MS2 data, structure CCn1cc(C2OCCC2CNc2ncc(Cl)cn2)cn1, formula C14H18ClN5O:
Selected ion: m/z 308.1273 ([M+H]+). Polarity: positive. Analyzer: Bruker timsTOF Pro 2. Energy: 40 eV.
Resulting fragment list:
mz,intensity
167.118,100
142.017,81
149.108,24
121.077,14
137.108,13
94.066,7
179.119,6
109.076,6
115.006,6
136.100,5
122.097,3
112.991,3
139.087,2
107.048,2
CCS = 169.7
